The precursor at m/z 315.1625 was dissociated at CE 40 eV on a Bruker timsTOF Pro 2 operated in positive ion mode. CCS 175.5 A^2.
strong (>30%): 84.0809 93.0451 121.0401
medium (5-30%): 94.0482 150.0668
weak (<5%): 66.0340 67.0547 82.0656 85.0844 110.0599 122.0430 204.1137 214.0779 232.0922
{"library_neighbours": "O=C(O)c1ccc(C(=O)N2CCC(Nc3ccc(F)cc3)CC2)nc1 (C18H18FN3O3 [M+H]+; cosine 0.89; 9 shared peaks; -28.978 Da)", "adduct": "[M+H]+", "formula": "C17H19FN4O", "precursor_ion": "C17H20FN4O+", "fragments": "150.0668 C7H8N3O+, 121.0401 C6H5N2O+, 93.0451 C5H5N2+, 84.0809 C5H10N+, 66.0340 C4H4N+", "smiles": "Cc1cnc(C(=O)N2CCC(Nc3ccc(F)cc3)CC2)cn1"}
